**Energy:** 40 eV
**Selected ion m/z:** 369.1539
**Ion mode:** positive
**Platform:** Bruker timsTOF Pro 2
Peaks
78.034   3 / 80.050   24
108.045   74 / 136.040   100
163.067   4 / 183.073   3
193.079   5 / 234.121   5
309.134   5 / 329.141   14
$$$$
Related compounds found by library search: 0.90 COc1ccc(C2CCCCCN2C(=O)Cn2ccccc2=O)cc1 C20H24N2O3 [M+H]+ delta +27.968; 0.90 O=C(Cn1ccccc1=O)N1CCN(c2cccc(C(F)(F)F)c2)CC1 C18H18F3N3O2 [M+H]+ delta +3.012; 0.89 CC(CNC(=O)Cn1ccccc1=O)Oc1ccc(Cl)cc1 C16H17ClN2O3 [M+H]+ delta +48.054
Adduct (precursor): [M+H]+
Anyone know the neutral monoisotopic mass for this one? 368.1460
Which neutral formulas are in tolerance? C17H19F3N4O2 (+1.7 ppm), C16H23F3O6 (+5.3 ppm), C13H24N2O10 (+9.6 ppm); 89 CHNOPSFCl formulas within 10 ppm
What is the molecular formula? C17H19F3N4O2
Peak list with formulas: 136.040 C7H6NO2+; 108.045 C6H6NO+; 80.050 C5H6N+
SMILES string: CN(CC1CCc2nc(C(F)(F)F)cn2C1)C(=O)Cn1ccccc1=O
